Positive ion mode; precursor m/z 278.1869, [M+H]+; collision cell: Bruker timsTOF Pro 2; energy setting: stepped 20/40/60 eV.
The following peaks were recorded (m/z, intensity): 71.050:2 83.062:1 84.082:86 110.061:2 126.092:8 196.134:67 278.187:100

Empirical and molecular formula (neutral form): C15H23N3O2. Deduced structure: Cc1nccn1C1CCCN(C(=O)CC2CCCO2)C1.
